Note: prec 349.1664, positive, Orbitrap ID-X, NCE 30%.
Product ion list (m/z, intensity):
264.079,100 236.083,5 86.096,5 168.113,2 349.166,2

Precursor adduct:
[M+H]+
Formula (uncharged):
C19H25ClN2O2
Best-matching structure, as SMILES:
O=C(Cc1c(Cl)cccc1C(=O)N1CCCCC1)N1CCCCC1
